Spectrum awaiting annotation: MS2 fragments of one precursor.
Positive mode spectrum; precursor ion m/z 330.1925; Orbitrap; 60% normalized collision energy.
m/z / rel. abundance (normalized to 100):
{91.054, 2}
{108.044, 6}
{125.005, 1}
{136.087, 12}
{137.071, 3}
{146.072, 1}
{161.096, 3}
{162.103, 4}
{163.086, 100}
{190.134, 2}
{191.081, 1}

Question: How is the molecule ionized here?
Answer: [M+H]+
Question: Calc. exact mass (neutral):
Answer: 329.1852
Question: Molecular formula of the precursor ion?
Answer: C17H24N5O2+
Question: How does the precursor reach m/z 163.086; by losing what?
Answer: C8H13N3O
Question: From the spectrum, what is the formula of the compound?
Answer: C17H23N5O2
Question: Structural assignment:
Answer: Cc1cc(C)n(CCNC(=O)C(C)n2nc3c(cc2=O)CCC3)n1
